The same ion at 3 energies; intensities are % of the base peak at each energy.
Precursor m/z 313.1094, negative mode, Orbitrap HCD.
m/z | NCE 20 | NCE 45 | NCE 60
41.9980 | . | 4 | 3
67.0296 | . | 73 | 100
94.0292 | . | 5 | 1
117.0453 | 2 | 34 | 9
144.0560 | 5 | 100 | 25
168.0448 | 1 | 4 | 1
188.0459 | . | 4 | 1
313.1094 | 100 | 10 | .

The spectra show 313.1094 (C19H13N4O-) as the strongest signal at low energy, with 67.0296 (C3H3N2-) taking its place at high energy.
How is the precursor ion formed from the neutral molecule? [M-H]-
Formula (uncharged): C19H14N4O
Which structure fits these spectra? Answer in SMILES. O=C(Nc1ccc2ccccc2c1)c1ccc(-n2cccn2)nc1
